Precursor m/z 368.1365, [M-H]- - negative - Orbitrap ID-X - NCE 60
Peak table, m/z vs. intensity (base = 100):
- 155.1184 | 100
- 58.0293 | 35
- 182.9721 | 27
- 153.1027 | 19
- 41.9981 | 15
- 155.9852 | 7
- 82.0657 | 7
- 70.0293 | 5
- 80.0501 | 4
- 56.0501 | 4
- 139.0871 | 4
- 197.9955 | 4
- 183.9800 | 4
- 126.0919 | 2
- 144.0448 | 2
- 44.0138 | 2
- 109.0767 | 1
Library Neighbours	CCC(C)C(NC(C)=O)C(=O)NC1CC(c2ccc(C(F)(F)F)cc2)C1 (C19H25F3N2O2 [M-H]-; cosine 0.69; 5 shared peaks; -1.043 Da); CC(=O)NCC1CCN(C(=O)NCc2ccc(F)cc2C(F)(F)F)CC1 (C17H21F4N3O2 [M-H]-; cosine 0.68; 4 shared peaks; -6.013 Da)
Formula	C17H24ClN3O4
Fragments	155.1184 C8H15N2O-, 153.1027 C8H13N2O-, 82.0657 C5H8N-, 80.0501 C5H6N-, 70.0293 C3H4NO-, 58.0293 C2H4NO-, 56.0501 C3H6N-, 41.9981 CNO-
Smiles	COc1cc(NC(=O)N2CCCC(CNC(C)=O)C2)c(OC)cc1Cl
